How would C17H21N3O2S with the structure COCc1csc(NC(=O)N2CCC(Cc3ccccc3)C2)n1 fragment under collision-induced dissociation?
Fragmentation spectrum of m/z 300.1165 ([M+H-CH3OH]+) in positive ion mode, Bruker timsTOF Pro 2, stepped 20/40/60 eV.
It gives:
(70.995 51); (91.054 60) C7H7+; (113.017 213) C4H5N2S+; (115.054 48) C9H7+; (128.062 70) C10H8+; (129.069 48) C10H9+; (138.996 139) C5H3N2OS+; (144.082 44) C10H10N+; (176.053 37); (203.065 61); (229.044 32); (300.117 999) C16H18N3OS+
CCS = 161.6
